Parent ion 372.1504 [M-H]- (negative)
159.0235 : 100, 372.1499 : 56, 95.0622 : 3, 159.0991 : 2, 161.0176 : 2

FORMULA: C18H23N5O2S
SMILES: CCn1cc(S(=O)(=O)Nc2ccc3[nH]c(C4CCCCC4)nc3c2)cn1
INSTRUMENT: Bruker timsTOF Pro 2
COLLISION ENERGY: 20 eV
CCS: 186.3
